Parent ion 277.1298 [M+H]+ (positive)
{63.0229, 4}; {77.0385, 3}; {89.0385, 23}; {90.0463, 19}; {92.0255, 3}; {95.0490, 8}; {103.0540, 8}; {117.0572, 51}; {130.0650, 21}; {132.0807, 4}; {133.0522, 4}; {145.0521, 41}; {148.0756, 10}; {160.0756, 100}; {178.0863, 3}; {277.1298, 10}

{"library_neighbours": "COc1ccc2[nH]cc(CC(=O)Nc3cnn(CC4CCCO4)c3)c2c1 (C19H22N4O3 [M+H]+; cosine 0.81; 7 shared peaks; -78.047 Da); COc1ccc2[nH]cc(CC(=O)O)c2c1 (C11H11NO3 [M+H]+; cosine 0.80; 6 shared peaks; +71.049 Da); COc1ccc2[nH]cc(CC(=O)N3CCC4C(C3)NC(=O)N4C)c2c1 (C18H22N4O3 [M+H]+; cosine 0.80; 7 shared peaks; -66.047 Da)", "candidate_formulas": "C13H16N4O3 (+1.0 ppm), C11H18F2N4S (+1.8 ppm), C10H17FN4O4 (-3.1 ppm), C10H20ClF3N2O (+3.3 ppm); 9 CHNOPSFCl formulas within 5 ppm", "formula": "C13H16N4O3", "smiles": "COCC(=O)NCc1cn(-c2cccc(OC)c2)nn1", "instrument": "Orbitrap ID-X, MSn scans merged into one pseudo-MS2", "collision_energy": "merged NCE 20/30/40/60"}
